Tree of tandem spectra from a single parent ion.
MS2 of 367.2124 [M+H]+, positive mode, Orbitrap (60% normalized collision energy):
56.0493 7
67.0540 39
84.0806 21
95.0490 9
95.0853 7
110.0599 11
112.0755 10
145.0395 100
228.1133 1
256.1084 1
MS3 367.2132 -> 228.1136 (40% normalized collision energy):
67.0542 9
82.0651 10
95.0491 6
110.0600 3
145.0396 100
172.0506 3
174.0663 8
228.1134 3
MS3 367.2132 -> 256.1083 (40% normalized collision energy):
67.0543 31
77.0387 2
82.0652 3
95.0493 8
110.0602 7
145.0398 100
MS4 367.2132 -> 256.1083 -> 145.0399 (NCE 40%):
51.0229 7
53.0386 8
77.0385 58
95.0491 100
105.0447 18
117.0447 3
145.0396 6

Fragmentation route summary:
C21H27N4O2+ -(C8H13NO)-> C13H14N3O+
C21H27N4O2+ -(C7H13N)-> C14H14N3O2+ -(C6H9NO)-> C8H5N2O+
Which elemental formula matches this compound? C21H26N4O2. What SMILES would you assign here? c1(-c2ccccc2)noc(C2CCN(C(=O)NCCC3=CCCC3)CC2)n1.
